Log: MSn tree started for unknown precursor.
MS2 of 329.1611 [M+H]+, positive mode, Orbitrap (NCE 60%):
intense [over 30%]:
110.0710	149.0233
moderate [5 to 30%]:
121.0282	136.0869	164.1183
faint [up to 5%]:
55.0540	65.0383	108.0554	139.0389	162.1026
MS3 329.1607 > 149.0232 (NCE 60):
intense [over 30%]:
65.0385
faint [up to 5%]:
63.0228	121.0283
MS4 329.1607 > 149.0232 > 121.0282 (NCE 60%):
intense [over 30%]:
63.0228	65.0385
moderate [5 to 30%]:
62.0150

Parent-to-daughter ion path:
C17H21N4O3+ -(C9H16N4)-> C8H5O3+ -(CO)-> C7H5O2+
1. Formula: C17H20N4O3
2. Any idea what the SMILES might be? Cc1cc(N2CCC(NC(=O)c3ccc4c(c3)OCO4)CC2)n[nH]1
